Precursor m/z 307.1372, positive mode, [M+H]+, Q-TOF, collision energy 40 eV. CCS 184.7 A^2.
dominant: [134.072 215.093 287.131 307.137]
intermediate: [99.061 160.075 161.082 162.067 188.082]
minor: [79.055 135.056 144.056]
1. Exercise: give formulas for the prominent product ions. 287.131 C15H16FN4O+; 215.093 C11H11N4O+; 161.082 C8H9N4+; 160.075 C10H10NO+; 99.061 C6H8F+
2. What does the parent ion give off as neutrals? FH (hydrogen fluoride) to 287.131
3. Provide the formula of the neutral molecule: C15H16F2N4O
4. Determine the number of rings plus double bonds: 9
5. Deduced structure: O=C(Nc1ccc(-n2cncn2)cc1)C1CCC(F)(F)CC1
